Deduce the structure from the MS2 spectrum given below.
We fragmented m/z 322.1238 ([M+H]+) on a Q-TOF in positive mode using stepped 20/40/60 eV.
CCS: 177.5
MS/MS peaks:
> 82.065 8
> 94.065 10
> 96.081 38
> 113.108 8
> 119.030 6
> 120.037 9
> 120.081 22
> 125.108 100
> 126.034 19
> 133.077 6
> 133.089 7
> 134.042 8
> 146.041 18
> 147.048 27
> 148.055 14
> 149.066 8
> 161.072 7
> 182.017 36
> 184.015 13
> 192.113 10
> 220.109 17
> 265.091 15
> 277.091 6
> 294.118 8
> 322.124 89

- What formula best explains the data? C15H17ClFN5
- Propose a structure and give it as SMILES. Fc1ccc(-n2cc(CN3CCC4CNCC43)nn2)cc1Cl
